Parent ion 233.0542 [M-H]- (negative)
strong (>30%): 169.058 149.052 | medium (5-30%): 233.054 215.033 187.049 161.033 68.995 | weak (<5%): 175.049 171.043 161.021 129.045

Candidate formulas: C9H9F3N2O2 (-0.6 ppm), C14H12ClF (+1.4 ppm), C10H13F2O2P (-2.8 ppm), C12H8F2N2O (+4.3 ppm); 7 CHNOPSFCl formulas within 5 ppm. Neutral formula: C9H9F3N2O2. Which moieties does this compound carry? carboxylic acid; pyrazole; trifluoromethyl. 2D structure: O=C(O)Cn1nc(C(F)(F)F)c2c1CCC2. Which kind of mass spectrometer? Orbitrap ID-X. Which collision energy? NCE 20%.
